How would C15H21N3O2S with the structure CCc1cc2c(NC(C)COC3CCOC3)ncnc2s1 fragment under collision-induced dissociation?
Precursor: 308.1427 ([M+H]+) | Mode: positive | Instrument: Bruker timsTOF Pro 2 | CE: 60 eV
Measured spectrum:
      m/z rel. int.       Ion
-----------------------------
 109.0111        11
 120.9983        18
 137.0181        31  C6H5N2S+
 138.0297        17
 148.0092        56  C7H4N2S+
 150.0247        10  C7H6N2S+
 163.0328        98  C8H7N2S+
 165.0361       100
 178.0513        12
 179.0578         9
 180.0591        40 C8H10N3S+
 190.0439        30  C9H8N3S+
 204.0594        22 C10H10N3S+
 205.0667        36
 220.0907         9 C11H14N3S+
Ion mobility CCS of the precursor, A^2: 171.6
